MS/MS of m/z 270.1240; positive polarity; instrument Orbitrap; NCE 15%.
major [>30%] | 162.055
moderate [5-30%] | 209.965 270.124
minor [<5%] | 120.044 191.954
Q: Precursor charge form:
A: [M+H]+
Q: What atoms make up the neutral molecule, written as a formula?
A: C15H15N3O2
Q: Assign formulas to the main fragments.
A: 162.055 C9H8NO2+
Q: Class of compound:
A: Anilides
Q: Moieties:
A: amide; aniline nitrogen; benzene ring
Q: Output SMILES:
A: N(C(C)=O)c1ccc(C(=O)Nc2ccccc2N)cc1
Q: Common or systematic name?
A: Tacedinaline
